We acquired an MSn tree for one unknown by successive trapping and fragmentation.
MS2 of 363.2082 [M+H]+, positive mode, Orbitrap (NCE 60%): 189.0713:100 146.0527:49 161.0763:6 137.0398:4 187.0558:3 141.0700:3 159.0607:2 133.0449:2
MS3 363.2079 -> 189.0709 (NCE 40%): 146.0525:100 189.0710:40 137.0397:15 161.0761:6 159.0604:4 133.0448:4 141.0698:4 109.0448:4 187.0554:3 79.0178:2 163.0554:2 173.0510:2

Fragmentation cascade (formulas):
C20H28FN2O3+ -(C8H18N2O2)-> C12H10FO+
{"formula": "C20H27FN2O3", "smiles": "C(N1CCOCC1)C(C)(O)CNCc1ccc(-c2ccc(F)cc2C)o1", "name": "1-({[5-(4-fluoro-2-methylphenyl)furan-2-yl]methyl}amino)-2-methyl-3-(morpholin-4-yl)propan-2-ol"}
